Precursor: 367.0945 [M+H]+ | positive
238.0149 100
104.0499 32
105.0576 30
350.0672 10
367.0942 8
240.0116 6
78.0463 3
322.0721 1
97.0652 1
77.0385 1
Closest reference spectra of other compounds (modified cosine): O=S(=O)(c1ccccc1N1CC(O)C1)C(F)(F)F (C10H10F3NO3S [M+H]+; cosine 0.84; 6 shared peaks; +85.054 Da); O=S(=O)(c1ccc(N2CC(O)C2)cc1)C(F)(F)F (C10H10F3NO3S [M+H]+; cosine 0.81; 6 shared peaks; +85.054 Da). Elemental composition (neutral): C14H17F3N2O4S. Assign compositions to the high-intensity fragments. 350.0672 C14H15F3NO4S+, 238.0149 C8H7F3NO2S+, 105.0576 C7H7N+, 104.0499 C7H6N+. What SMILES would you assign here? NC(=O)C1(CNc2ccccc2S(=O)(=O)C(F)(F)F)CCOCC1. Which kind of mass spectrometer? Bruker timsTOF Pro 2. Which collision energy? stepped 20/40/60 eV. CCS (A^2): 171.3.
